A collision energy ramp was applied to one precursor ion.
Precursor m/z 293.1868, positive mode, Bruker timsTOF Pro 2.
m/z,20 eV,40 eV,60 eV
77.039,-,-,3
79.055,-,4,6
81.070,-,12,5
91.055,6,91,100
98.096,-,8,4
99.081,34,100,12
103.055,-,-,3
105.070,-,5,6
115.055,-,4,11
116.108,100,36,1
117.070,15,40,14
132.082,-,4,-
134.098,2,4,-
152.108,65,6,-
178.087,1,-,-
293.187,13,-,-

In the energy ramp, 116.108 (C6H14NO+) starts as the base peak and 91.055 (C7H7+) ends as it.
1. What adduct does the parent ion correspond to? [M+H]+
2. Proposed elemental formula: C16H24N2O3
3. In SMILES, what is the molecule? CC(NC(=O)NC(CO)Cc1ccccc1)C1CCCO1
